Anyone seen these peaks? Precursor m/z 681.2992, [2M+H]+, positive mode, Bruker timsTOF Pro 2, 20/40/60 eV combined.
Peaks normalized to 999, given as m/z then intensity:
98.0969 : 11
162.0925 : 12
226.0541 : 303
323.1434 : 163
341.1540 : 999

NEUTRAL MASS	340.1457
FORMULA	C16H24N2O4S
GROUPS	amide; alcohol; sulfonamide; benzene ring; piperidine
SMILES	CC(C)NS(=O)(=O)c1ccc(C(=O)N2CCC(C)C(O)C2)cc1
NAME	4-(3-hydroxy-4-methylpiperidine-1-carbonyl)-N-(propan-2-yl)benzene-1-sulfonamide
